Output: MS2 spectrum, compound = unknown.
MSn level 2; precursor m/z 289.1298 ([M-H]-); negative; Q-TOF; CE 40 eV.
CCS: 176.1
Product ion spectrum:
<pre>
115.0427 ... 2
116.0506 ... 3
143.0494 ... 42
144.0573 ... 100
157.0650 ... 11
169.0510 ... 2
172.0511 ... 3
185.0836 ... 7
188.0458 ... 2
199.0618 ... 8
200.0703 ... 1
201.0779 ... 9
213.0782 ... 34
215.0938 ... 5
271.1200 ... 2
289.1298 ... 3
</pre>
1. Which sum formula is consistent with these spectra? C14H18N4O3
2. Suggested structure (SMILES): COCC(O)CN(C)C(=O)c1ccc(-c2ncn[nH]2)cc1
3. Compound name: N-(2-hydroxy-3-methoxypropyl)-N-methyl-4-(1H-1,2,4-triazol-5-yl)benzamide
